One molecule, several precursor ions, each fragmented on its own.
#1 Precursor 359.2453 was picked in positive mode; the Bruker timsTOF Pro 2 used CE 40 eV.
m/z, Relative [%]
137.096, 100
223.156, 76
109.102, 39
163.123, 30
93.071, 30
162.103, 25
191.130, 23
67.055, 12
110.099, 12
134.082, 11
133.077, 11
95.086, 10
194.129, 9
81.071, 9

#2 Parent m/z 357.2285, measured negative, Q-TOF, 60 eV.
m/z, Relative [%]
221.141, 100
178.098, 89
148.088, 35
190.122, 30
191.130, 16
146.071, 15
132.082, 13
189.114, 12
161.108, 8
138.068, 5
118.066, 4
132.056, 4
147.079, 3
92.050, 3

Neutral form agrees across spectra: 358.2380 from 359.2453 as [M+H]+; 358.2358 from 357.2285 as [M-H]-.
{"formula": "C20H30N4O2", "fragments": "from the [M+H]+ precursor, 223.156 C11H19N4O+, 162.103 C9H12N3+, 137.096 C9H13O+, 109.102 C8H13+, 93.071 C7H9+", "smiles": "COCc1n[nH]c(C2CN(C(=O)C=C3CCC(C)CC3)CC2C2CC2)n1"}
